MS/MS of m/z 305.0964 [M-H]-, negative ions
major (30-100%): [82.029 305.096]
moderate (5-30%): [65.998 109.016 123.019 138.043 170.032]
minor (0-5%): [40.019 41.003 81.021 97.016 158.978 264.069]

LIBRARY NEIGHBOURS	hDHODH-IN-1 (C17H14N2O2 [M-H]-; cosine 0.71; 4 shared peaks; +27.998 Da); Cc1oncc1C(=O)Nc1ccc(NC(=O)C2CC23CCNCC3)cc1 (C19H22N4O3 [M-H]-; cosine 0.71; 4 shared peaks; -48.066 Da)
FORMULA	C15H18N2O3S
FRAGMENTS	138.043 C6H6N2O2-, 123.019 C5H3N2O2-, 109.016 C5H3NO2-, 82.029 C4H4NO-, 81.021 C4H3NO-, 65.998 C3NO-
RDBE	8
GROUPS	amide, thiophene
SMILES	N(CC1(c2cccs2)CCOCC1)C(=O)c1cnoc1C
INSTRUMENT	Orbitrap ID-X
COLLISION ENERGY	merged NCE 20/45/60
